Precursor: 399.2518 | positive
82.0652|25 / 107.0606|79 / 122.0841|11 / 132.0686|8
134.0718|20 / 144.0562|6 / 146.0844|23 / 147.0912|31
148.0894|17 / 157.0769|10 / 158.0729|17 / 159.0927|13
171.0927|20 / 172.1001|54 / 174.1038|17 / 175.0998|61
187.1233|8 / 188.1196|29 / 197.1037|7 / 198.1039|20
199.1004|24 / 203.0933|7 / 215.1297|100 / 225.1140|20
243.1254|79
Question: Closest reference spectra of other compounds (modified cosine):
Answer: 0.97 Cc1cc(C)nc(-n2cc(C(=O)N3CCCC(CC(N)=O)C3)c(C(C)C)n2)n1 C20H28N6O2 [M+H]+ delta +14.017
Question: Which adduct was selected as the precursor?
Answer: [M+H]+
Question: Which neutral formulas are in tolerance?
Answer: C19H35N4O3P (-0.4 ppm), C19H39ClO6 (+2.5 ppm), C21H30N6O2 (+3.8 ppm), C20H37F3O2S (-5.3 ppm), C20H40ClFO2S (+5.9 ppm); 56 CHNOPSFCl formulas within 10 ppm
Question: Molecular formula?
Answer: C21H30N6O2
Question: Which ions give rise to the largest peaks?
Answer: 243.1254 C13H15N4O+; 215.1297 C12H15N4+; 188.1196 C11H14N3+; 175.0998 C9H11N4+; 107.0606 C6H7N2+
Question: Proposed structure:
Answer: CC(=O)N1CCC(CN(C)C(=O)c2cn(-c3nc(C)cc(C)n3)nc2C(C)C)C1
Question: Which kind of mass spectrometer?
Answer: Bruker timsTOF Pro 2
Question: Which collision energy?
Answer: 60 eV
Question: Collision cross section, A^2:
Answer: 191.1
